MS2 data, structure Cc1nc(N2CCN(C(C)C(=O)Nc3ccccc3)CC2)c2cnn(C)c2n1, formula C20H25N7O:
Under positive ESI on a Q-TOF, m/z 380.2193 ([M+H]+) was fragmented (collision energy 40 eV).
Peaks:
>30%: 190.109 [C9H12N5+]; 216.125 [C11H14N5+] | 5-30%: 96.081 [C6H10N+]; 259.166 [C13H19N6+] | <5%: 70.065 [C4H8N+]; 120.081 [C8H10N+]; 147.067 [C7H7N4+]; 149.082 [C7H9N4+]; 164.094 [C7H10N5+]; 233.152 [C11H17N6+]
CCS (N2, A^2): 196.1
